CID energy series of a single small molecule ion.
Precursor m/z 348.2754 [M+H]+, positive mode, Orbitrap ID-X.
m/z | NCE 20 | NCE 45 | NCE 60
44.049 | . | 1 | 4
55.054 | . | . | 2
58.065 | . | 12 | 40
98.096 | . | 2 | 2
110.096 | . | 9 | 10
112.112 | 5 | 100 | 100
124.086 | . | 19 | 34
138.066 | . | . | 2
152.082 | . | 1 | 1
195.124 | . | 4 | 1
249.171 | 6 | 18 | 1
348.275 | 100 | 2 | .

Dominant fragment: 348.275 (C19H34N5O+) at low energy, 112.112 (C7H14N+) at high energy.
Assigned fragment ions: 249.171 C13H21N4O+; 124.086 C6H10N3+; 112.112 C7H14N+; 110.096 C7H12N+; 58.065 C3H8N+. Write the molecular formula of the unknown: C19H33N5O. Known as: 2-{3-[(azepan-1-yl)methyl]piperidin-1-yl}-N-(1,3-dimethyl-1H-pyrazol-5-yl)acetamide. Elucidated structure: Cc1cc(NC(=O)CN2CCCC(CN3CCCCCC3)C2)n(C)n1.
